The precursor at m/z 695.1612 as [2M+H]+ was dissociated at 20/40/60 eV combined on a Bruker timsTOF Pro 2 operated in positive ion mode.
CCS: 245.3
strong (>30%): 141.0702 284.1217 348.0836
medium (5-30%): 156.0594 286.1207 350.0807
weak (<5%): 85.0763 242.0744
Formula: C16H17N3O2S2
Rdbe: 10
Smiles: S(=O)(=O)(Cc1cccc2ccccc12)c1nnc(NCCC)s1
